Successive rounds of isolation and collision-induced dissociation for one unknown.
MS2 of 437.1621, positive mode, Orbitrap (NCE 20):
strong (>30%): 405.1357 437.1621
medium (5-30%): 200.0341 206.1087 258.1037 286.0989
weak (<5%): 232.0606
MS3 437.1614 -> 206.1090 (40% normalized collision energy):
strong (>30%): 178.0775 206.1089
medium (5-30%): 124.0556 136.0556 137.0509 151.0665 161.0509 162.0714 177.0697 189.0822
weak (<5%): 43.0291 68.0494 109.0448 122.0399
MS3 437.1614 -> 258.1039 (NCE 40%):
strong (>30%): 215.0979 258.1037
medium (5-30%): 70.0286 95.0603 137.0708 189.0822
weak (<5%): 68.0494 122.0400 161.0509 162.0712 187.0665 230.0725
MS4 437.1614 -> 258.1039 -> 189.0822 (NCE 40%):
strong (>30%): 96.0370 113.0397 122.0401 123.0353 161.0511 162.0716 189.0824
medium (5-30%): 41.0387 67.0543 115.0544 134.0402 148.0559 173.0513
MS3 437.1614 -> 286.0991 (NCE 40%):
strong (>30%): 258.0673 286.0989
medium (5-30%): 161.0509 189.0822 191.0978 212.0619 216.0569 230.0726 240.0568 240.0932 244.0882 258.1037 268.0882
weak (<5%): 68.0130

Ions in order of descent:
C23H22FN4O4+ -(C12H9NO4)-> C11H13FN3+
C23H22FN4O4+ -(C9H9NO3)-> C14H13FN3O+ -(C3H3NO)-> C11H10FN2+
C23H22FN4O4+ -(C8H9NO2)-> C15H13FN3O2+
Q: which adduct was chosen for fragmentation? [M+H]+. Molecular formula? C23H21FN4O4. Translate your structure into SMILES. CCc1c(-c2ccc(F)cc2)nn2c1NC(=O)C2CC(=O)Nc1ccccc1C(=O)OC.
